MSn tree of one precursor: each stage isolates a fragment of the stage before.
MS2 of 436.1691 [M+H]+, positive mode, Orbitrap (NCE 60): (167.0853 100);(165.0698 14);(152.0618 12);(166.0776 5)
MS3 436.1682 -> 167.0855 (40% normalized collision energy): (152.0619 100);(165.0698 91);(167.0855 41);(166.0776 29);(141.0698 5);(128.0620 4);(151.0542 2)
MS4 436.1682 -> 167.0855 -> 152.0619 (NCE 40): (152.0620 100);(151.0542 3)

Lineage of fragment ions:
C24H26N3O3S+ -(C11H15N3O3S)-> C13H11+ -(CH3)-> C12H8+
1. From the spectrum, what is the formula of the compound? C24H25N3O3S
2. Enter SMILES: Cc1ccc(N2CCCS2(=O)=O)cc1NC(=O)NC(c1ccccc1)c1ccccc1
